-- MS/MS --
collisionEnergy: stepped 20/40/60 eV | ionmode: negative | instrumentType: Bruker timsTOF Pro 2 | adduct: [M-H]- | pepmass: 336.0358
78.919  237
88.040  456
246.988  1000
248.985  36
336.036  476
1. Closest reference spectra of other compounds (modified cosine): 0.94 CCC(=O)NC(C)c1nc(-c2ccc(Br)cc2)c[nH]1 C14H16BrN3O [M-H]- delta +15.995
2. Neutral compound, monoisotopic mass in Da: 337.0426
3. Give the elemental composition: C14H16BrN3O2
4. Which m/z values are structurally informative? 78.919 = bromide
5. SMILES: COCC(=O)NC(C)c1nc(-c2ccc(Br)cc2)c[nH]1
